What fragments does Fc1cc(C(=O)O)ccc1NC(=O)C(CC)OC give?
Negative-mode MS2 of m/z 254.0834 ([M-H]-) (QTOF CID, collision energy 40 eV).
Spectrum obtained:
Weak (≤ 5 %)	88.0195 [C6H2N-] 129.0568 131.0375 143.0380 146.0256 155.9870
Medium (5–30 %)	89.0269 [C6H3N-] 91.0190 [C6H3O-] 130.0661 132.0458
Strong (> 30 %)	118.0300 [C7H4NO-] 144.0453 158.0615 [C10H8NO-] 159.0683 175.0634 [C10H9NO2-] 190.0874 [C11H12NO2-]
